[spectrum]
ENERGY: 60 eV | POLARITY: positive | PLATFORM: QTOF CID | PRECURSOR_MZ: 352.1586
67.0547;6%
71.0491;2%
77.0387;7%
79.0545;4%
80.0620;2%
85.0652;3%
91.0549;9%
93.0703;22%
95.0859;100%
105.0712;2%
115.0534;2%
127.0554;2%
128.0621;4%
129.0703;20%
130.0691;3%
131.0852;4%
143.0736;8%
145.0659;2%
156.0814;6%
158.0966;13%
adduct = [M+H]+
formula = C18H25NO4S
smiles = O=S(=O)(CCC1CCCCO1)N1CCC2(C1)OCc1ccccc12
name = 1'-[2-(oxan-2-yl)ethanesulfonyl]-3H-spiro[2-benzofuran-1,3'-pyrrolidine]
